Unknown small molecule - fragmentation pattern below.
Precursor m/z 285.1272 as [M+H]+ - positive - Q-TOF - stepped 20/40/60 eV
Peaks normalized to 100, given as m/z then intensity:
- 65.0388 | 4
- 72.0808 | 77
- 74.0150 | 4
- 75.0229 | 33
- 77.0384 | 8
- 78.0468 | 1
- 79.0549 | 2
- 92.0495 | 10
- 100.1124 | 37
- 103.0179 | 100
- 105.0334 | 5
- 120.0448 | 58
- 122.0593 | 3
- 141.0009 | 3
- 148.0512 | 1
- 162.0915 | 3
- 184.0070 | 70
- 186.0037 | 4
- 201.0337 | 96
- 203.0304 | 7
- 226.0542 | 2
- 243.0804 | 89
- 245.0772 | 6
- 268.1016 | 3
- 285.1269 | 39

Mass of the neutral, [M+H]+ basis: 285.1272 - 1.0073 = 284.1199 Da
Accurate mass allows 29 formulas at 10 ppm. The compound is C13H20N2O3S (+1.6 ppm, 5 rings plus double bonds).
My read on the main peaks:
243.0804 C10H15N2O3S+, loss of propene (C3H6)
201.0337 C7H9N2O3S+, loss of C6H12
184.0070 C7H6NO3S+, loss of C6H15N
120.0448 C7H6NO+, loss of C6H15NO2S
103.0179 C7H3O+, loss of C6H18N2O2S
100.1124 C6H14N+, loss of C7H7NO3S
72.0808 C4H10N+, loss of C9H11NO3S
Taken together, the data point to 4-(dipropylsulfamoyl)benzamide (C13H20N2O3S; S(=O)(=O)(c1ccc(C(N)=O)cc1)N(CCC)CCC).
